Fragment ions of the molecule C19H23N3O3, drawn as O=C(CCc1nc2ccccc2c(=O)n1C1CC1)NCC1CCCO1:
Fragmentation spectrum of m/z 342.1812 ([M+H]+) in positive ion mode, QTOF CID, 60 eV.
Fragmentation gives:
mass/charge: 213.103, 201.066, 185.071, 173.071, 155.061, 132.045, 130.066, 115.054
Rel. Int.: 10.5, 32.5, 5.9, 100.0, 7.9, 12.2, 13.3, 8.0
